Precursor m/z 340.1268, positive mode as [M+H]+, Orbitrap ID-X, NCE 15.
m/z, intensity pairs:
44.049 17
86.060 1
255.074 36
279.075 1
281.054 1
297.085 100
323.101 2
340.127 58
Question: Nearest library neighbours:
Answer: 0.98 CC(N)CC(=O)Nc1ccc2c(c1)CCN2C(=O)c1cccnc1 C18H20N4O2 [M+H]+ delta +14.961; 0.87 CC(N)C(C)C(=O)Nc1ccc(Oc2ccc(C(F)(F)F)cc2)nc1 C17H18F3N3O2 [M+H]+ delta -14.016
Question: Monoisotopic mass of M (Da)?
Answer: 339.1195
Question: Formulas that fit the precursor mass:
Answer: C16H16F3N3O2 (+0.2 ppm), C15H27Cl2NOS (+1.4 ppm), C9H16F3N9S (-1.8 ppm), C14H27ClNO2PS (+1.9 ppm), C14H21F3NO3P (-4.7 ppm); 33 CHNOPSFCl formulas within 5 ppm
Question: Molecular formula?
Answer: C16H16F3N3O2
Question: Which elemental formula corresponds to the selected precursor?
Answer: C16H17F3N3O2+
Question: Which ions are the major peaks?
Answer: 297.085 C14H12F3N2O2+; 255.074 C12H10F3N2O+; 44.049 C2H6N+
Question: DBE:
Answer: 9
Question: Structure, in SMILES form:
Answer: O=C(CC(C)N)Nc1ccc(Oc2ccc(C(F)(F)F)cc2)nc1
